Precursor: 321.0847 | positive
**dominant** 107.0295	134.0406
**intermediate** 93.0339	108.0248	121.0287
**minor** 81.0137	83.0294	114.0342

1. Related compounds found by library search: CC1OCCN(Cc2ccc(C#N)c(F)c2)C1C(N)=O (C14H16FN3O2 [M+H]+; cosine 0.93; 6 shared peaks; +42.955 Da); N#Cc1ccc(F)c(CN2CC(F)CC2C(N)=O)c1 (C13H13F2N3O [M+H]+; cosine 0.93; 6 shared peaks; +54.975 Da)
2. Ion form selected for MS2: [M+H]+
3. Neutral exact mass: 320.0773
4. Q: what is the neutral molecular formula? C16H11F3N2O2
5. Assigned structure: N#Cc1ccc(CNC(=O)c2ccccc2OC(F)F)c(F)c1
6. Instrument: Bruker timsTOF Pro 2
7. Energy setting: 60 eV
8. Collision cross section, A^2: 172.0
